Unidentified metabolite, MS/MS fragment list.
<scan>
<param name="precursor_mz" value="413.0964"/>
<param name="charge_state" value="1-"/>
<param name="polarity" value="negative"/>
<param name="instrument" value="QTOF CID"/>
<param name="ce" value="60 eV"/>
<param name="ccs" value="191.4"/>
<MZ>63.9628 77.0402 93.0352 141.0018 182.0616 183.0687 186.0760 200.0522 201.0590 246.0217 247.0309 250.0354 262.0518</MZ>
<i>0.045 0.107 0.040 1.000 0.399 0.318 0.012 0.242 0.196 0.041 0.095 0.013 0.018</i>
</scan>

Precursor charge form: [M-H]-
What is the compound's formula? C21H19FN2O4S
Assigned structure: Fc1cccc(NC(=O)CN(c2ccccc2OC)S(=O)(=O)c2ccccc2)c1
